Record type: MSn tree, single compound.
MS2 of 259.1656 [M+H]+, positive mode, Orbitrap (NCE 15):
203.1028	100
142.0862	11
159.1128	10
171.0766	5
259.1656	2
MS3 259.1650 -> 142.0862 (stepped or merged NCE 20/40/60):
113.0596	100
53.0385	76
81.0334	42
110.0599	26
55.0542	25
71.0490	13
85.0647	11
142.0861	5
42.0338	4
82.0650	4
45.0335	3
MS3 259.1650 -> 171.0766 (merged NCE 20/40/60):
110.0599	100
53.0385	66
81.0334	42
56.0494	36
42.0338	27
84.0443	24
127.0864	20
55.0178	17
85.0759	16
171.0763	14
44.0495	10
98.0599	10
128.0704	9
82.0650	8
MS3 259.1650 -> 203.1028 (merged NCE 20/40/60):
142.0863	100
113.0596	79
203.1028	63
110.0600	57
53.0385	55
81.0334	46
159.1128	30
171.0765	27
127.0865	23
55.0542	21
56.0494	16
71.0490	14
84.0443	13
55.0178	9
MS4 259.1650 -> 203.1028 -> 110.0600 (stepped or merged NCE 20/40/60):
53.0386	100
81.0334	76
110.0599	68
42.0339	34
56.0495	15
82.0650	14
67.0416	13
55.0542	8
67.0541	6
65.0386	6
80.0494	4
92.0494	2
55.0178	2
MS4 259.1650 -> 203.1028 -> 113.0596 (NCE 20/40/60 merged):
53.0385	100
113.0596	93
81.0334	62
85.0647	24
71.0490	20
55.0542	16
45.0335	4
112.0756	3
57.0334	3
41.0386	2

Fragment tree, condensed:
C12H23N2O4+ -(C5H11NO2)-> C7H12NO2+
C12H23N2O4+ -(C5H12O)-> C7H11N2O3+
C12H23N2O4+ -(C4H8)-> C8H15N2O4+ -(C2H7NO3)-> C6H8NO+
C12H23N2O4+ -(C4H8)-> C8H15N2O4+ -(C2H6N2O2)-> C6H9O2+
Formula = C12H22N2O4
Smiles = COC(=O)C1CNCCC1NC(=O)OC(C)(C)C
Name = trans-4-Boc-Amino-piperidine-3-carboxylic acid methyl ester
